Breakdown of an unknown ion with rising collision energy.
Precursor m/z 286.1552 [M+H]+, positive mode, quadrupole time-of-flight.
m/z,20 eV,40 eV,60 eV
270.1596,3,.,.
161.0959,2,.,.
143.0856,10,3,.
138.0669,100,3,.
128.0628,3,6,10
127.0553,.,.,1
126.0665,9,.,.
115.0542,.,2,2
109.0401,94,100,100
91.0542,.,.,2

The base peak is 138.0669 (C6H8N3O+) when the collision energy is low and 109.0401 (C5H5N2O+) when it is high.
- Neutral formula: C16H19N3O2
- Suggested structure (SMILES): Cc1cc(C(=O)NCC2CCOC2c2ccccc2)[nH]n1
- Best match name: 3-methyl-N-{[(2S,3R)-2-phenyloxolan-3-yl]methyl}-1H-pyrazole-5-carboxamide
